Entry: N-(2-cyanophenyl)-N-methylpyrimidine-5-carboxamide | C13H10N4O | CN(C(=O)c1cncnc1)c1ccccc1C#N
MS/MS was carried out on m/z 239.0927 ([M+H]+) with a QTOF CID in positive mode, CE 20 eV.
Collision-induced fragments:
#,ProductMz,intensity,label
1,212.083,100,C12H10N3O+
2,239.093,79,C13H11N4O+
3,109.040,15,C5H5N2O+
4,211.099,10,C12H11N4+
5,107.025,6,C5H3N2O+
6,131.061,3,C8H7N2+
7,184.087,3,C11H10N3+
8,82.030,2,
9,169.077,2,
